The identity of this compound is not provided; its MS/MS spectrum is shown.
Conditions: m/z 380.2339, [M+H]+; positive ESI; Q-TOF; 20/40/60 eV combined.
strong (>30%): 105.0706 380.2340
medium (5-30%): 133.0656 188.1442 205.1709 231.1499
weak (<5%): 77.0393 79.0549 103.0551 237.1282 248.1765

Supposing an [M+H]+ ion, M works out to 380.2339 - 1.0073 = 379.2266 Da.
Elemental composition C23H29N3O2 (+1.7 ppm, RDBE 11), picked from 35 formulas within 10 ppm.
Explaining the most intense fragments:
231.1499 C14H19N2O+, loss of C9H11NO
205.1709 C13H21N2+, loss of C10H9NO2
188.1442 C13H18N+, loss of C10H12N2O2
133.0656 C9H9O+, loss of C14H21N3O
105.0706 C8H9+, loss of C15H21N3O2
Putative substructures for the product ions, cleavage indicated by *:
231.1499 *C(=O)NC1CCN(Cc2ccccc2C)CC1
205.1709 *NC1CCN(Cc2ccccc2C)CC1
188.1442 *C1CCN(Cc2ccccc2C)CC1
133.0656 *C1CCOc2ccccc21
The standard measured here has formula C23H29N3O2 and structure Cc1ccccc1CN1CCC(NC(=O)NC2CCOc3ccccc32)CC1.
